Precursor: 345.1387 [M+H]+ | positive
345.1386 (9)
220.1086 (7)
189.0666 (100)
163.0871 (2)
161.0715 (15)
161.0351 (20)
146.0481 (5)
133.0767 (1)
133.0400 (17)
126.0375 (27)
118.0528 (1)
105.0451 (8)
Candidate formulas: C17H20N4O2S (+2.1 ppm), C13H25FO7S (+2.7 ppm), C13H28O6S2 (-3.8 ppm), C14H16N8O3 (-9.0 ppm), C13H16N10S (+9.9 ppm); 74 CHNOPSFCl formulas within 10 ppm
Neutral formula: C17H20N4O2S
Substructures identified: amide; benzene ring; imidazole; thiazole
Q: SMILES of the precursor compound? CCn1c(=O)[nH]c2cc(C(=O)N(C)CCc3nc(C)cs3)ccc21
Which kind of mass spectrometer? Bruker timsTOF Pro 2
CE: stepped 20/40/60 eV
Collision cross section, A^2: 187.1
